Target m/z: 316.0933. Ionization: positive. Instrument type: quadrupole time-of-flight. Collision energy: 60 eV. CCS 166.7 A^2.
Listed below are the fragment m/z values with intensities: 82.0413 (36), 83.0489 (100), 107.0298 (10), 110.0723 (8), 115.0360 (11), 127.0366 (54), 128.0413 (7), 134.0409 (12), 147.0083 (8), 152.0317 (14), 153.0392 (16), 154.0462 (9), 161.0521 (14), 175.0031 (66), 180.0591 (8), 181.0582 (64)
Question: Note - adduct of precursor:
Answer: [M+H]+
Question: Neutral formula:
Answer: C13H15F2N3O2S
Question: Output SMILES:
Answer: Cc1cc(F)c(S(=O)(=O)Nc2ccn(C(C)C)n2)cc1F
